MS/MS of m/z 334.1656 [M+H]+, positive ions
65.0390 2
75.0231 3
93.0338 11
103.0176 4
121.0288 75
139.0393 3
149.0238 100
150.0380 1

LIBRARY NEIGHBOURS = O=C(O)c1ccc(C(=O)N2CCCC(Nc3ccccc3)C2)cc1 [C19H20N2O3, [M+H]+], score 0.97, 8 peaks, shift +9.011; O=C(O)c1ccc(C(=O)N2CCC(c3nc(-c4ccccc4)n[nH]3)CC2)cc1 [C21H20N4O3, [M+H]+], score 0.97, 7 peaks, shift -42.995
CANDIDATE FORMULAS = C14H19F4N5 (+2.0 ppm), C18H23NO5 (+2.1 ppm), C11H20FN7O4 (+6.7 ppm), C17H24N3O2P (-6.9 ppm), C13H21F2N5O3 (-8.8 ppm); 35 CHNOPSFCl formulas within 10 ppm
FORMULA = C18H23NO5
SMILES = O=C(O)c1ccc(C(=O)N2CCC(OC3CCOCC3)CC2)cc1
INSTRUMENT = Bruker timsTOF Pro 2
COLLISION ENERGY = 60 eV
CCS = 187.9
